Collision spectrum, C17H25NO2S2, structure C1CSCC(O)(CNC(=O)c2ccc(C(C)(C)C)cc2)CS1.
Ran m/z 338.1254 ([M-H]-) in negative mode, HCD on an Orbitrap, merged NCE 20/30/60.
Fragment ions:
41.998=5% CNO-
58.995=62% C2H3S-
134.060=8% C8H8NO-
175.112=10% C12H15O-
176.107=18% C11H14NO-
187.112=5% C13H15O-
214.122=13% C14H16NO-
230.117=23% C14H16NO2-
232.133=35% C14H18NO2-
244.133=10% C15H18NO2-
260.110=26% C15H18NOS-
278.121=49% C15H20NO2S-
292.082=4% C15H18NOS2-
320.114=18% C17H22NOS2-
338.124=100% C17H24NO2S2-
